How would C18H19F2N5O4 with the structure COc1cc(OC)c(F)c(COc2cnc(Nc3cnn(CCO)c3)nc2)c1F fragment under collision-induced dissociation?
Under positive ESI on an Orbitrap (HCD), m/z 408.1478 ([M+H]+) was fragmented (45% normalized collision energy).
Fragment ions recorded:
pk 123.067 0.03, pk 135.067 0.03, pk 138.066 0.04, pk 139.074 0.06, pk 150.054 0.03, pk 162.078 0.08, pk 163.086 0.09, pk 165.077 0.04, pk 176.070 0.02, pk 177.065 0.05, pk 187.057 1.00, pk 190.073 0.04, pk 193.073 0.03, pk 193.096 0.10, pk 216.084 0.09, pk 221.091 0.49
